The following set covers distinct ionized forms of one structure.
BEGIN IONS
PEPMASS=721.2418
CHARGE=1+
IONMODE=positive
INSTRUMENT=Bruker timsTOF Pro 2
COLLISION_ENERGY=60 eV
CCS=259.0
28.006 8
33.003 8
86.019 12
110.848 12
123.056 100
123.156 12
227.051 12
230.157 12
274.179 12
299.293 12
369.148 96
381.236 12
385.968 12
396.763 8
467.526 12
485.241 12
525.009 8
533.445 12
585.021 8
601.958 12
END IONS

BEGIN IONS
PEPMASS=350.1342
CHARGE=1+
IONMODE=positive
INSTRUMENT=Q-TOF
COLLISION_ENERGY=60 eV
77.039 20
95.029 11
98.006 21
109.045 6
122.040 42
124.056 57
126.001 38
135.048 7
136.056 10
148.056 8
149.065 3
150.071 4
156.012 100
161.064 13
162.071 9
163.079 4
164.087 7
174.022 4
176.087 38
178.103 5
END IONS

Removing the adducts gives 349.1263 from 721.2418 as [2M+Na]+, 349.1269 from 350.1342 as [M+H]+.
1. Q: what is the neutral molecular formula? C17H20FN3O2S
2. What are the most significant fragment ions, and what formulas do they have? from the [M+H]+ precursor, 176.087 C11H11FN+, 156.012 C6H6NO2S+, 126.001 C5H4NOS+, 124.056 C7H7FN+, 122.040 C7H5FN+
3. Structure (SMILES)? COCc1nc(C(=O)NCC2CCN(c3ccccc3F)C2)cs1
